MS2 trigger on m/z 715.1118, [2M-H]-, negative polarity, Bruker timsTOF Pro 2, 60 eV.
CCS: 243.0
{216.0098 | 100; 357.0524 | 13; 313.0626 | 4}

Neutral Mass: 358.0599
Formula: C15H13F3N2O3S
Fragments: 313.0626 C14H12F3N2OS-, 216.0098 C9H5F3NS-
Smiles: Cc1c(C(=O)N2CCC(C(=O)O)C2)sc2nc(C(F)(F)F)ccc12
Name: 1-[3-methyl-6-(trifluoromethyl)thieno[2,3-b]pyridine-2-carbonyl]pyrrolidine-3-carboxylic acid
